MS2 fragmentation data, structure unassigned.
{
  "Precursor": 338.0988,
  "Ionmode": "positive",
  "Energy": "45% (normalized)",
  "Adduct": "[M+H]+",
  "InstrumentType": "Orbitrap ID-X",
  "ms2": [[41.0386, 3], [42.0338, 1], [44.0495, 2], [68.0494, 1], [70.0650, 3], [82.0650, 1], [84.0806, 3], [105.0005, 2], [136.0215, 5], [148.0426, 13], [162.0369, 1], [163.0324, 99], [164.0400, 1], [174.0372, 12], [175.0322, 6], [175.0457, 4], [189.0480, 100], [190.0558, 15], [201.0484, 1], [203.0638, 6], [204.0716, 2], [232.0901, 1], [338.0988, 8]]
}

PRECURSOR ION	C15H20N3O2S2+
FRAGMENTS	190.0558 C10H10N2S+, 189.0480 C10H9N2S+, 174.0372 C10H8NS+, 163.0324 C8H7N2S+, 148.0426 C5H10NO2S+
FORMULA	C15H19N3O2S2
SMILES	CN(CC1CN(c2nc3ccccc3s2)C1)S(=O)(=O)C1CC1
NAME	N-{[1-(1,3-benzothiazol-2-yl)azetidin-3-yl]methyl}-N-methylcyclopropanesulfonamide
